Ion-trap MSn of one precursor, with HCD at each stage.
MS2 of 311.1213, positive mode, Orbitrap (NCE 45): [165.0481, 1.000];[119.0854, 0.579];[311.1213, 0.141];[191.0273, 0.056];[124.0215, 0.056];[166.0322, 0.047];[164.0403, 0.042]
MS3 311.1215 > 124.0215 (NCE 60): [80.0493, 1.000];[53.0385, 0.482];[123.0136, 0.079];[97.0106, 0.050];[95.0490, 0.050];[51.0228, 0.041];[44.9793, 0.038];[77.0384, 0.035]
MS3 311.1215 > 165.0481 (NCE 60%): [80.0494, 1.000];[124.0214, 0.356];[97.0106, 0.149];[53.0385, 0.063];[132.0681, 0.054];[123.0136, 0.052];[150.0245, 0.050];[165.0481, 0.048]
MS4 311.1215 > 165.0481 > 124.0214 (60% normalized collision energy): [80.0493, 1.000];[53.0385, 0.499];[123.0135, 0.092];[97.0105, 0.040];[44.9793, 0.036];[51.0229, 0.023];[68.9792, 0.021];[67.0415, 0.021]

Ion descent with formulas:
C18H19N2OS+ -(C10H10O)-> C8H9N2S+ -(C2H3N)-> C6H6NS+
Question: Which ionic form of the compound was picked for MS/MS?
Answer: [M+H]+
Question: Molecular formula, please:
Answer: C18H18N2OS
Question: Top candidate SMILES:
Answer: N(C(=O)Cc1ccc(C)cc1C)c1ccc2sc(C)nc2c1
